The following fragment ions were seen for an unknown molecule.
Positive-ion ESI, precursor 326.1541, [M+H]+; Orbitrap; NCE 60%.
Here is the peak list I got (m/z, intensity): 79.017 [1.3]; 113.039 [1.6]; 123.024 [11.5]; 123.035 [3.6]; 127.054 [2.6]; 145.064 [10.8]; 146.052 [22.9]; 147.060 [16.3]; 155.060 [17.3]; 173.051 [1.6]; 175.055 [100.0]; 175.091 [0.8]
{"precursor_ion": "C20H21FNO2+", "formula": "C20H20FNO2", "smiles": "CC(NCc1ccc(-c2ccc(F)cc2)o1)C(O)c1ccccc1"}
